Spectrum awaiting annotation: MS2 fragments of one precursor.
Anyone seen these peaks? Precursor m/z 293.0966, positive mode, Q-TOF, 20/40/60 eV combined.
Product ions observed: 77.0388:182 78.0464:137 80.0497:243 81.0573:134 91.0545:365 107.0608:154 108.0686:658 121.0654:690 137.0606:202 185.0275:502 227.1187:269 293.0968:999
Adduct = [M+H]+
Formula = C14H16N2O3S
Smiles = COc1ccc(S(=O)(=O)Nc2ncccc2C)c(C)c1
